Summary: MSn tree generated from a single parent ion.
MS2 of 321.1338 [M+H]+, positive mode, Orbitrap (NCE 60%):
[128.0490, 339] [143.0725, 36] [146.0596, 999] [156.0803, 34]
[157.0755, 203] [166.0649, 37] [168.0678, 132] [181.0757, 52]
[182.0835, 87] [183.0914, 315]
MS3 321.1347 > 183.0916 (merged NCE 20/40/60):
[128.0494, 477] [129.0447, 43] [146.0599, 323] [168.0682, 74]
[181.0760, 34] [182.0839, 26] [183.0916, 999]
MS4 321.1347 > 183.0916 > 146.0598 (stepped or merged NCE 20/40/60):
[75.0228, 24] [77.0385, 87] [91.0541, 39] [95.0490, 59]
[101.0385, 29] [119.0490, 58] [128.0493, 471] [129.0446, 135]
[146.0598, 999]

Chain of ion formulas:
C18H17N4O2+ -(C6H6N2O2)-> C12H11N2+
Q: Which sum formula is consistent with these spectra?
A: C18H16N4O2
Q: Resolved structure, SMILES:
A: NC(=O)c1cc(OC2CN(c3ccc4ccccc4n3)C2)ccn1
